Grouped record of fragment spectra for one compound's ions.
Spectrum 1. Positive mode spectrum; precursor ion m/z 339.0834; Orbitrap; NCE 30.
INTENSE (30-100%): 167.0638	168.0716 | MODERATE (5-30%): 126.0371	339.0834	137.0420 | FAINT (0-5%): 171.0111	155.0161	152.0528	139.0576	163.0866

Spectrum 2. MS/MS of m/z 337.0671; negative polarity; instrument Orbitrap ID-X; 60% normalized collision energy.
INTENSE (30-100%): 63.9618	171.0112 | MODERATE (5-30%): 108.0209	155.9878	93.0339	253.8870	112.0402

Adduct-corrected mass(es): 338.0761 from 339.0834 as [M+H]+; 338.0744 from 337.0671 as [M-H]-.
FORMULA: C15H18N2O3S2
FRAGMENTS: from the [M+H]+ precursor, 171.0111 C7H7O3S+; 168.0716 C8H12N2S+; 167.0638 C8H11N2S+; 137.0420 C8H9S+; 126.0371 C6H8NS+
SMILES: CCc1ccc(C(C)=NNS(=O)(=O)c2ccc(OC)cc2)s1
